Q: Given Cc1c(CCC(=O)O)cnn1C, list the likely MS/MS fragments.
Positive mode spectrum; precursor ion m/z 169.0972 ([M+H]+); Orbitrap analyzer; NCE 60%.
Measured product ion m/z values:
mz,intensity
42.0336,38
56.0492,376
68.0491,76
82.0647,83
109.0756,999
